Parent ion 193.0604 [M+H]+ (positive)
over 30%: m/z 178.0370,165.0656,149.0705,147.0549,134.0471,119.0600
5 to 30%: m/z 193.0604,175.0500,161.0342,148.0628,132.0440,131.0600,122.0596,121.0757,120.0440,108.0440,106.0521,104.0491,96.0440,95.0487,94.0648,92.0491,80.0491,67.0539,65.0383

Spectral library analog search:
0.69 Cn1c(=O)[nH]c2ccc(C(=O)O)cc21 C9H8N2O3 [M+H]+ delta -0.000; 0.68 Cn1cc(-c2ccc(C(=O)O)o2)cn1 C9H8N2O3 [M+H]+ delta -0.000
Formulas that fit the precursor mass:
C7H10F2N2S (-0.8 ppm), C9H8N2O3 (-1.9 ppm)
Based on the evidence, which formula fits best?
C9H8N2O3
Losses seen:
CO (carbon monoxide) to 165.0656
Report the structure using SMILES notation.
Cn1ncc2c(O)cc(C(=O)O)cc21
Which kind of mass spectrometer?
Orbitrap ID-X
Collision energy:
NCE 45
